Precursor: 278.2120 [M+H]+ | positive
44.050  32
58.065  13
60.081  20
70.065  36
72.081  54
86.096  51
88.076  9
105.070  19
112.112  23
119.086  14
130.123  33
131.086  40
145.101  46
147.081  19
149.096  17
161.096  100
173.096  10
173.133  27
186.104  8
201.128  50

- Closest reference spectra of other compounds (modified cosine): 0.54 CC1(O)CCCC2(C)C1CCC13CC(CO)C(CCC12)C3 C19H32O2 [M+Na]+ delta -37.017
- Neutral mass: 277.2042
- Give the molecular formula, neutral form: C17H27NO2
- Assigned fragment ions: 201.128 C14H17O+; 161.096 C11H13O+; 145.101 C11H13+; 131.086 C10H11+; 130.123 C7H16NO+; 86.096 C5H12N+; 72.081 C4H10N+; 70.065 C4H8N+
- Proposed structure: Cc1ccc(OCC(O)C(C)NC(C)C)c2c1CCC2
- Which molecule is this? Zenidolol
- Instrument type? Orbitrap ID-X
- CE: NCE 45%
